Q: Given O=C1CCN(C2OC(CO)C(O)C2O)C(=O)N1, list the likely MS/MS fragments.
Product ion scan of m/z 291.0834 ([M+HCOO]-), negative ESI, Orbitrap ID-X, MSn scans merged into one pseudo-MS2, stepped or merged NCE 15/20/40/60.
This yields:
41.998: I = 795,
44.998: I = 159,
59.014: I = 71,
70.030: I = 40,
84.009: I = 218,
110.025: I = 27,
112.040: I = 116,
113.036: I = 90,
129.019: I = 24,
129.067: I = 28,
155.046: I = 305,
174.041: I = 125,
245.077: I = 1000
